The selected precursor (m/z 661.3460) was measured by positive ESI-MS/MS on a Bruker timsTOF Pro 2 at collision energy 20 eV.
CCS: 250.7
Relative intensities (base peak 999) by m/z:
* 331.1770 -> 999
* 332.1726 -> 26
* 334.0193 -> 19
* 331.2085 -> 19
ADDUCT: [2M+H]+
FORMULA: C17H22N4O3
